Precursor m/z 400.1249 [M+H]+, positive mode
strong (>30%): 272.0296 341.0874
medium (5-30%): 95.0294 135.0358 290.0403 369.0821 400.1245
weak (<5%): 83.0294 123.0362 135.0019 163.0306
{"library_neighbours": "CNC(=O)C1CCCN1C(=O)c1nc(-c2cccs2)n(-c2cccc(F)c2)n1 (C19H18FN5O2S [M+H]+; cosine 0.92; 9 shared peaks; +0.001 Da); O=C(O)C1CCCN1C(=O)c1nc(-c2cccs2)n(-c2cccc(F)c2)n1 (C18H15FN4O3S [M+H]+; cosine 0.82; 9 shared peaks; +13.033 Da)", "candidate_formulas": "C11H26Cl2F2N5O2P (+1.8 ppm), C19H18FN5O2S (+2.8 ppm), C13H20F3N5O4S (-3.0 ppm), C11H22FN7O4S2 (+4.4 ppm), C13H15F2N9O4 (-9.7 ppm); 157 CHNOPSFCl formulas within 10 ppm", "formula": "C19H18FN5O2S", "fragments": "369.0821 C18H14FN4O2S+, 341.0874 C17H14FN4OS+, 272.0296 C13H7FN3OS+, 95.0294 C6H4F+", "neutral_losses": "CH5N (methylamine) to 369.0821", "groups": "amide, benzene ring, pyrrolidine, thiophene, aryl fluoride", "smiles": "CNC(=O)C1CCCN1C(=O)c1nc(-c2cccs2)n(-c2ccc(F)cc2)n1", "instrument": "Bruker timsTOF Pro 2", "collision_energy": "20/40/60 eV combined", "ccs": "193.4"}
